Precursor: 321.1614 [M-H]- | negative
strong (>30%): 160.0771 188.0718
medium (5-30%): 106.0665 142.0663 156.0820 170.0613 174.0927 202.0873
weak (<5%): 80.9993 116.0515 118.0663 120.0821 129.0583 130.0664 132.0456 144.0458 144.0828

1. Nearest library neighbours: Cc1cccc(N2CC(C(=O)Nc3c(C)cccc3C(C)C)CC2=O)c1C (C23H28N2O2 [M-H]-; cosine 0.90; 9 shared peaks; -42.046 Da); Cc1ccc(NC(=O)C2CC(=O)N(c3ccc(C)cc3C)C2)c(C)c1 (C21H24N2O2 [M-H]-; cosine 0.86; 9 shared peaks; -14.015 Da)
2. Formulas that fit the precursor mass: C20H22N2O2 (+1.7 ppm), C18H27O3P (-3.4 ppm), C15H23ClN6 (+4.4 ppm), C16H28ClFO3 (-7.5 ppm), C13H27N2O5P (+9.1 ppm); 27 CHNOPSFCl formulas within 10 ppm
3. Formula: C20H22N2O2
4. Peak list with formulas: 188.0718 C11H10NO2-; 160.0771 C10H10NO-; 142.0663 C10H8N-
5. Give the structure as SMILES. Cc1ccccc1NC(=O)C1CC(=O)N(c2cccc(C)c2C)C1
6. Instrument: Bruker timsTOF Pro 2
7. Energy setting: 40 eV
8. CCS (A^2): 197.3
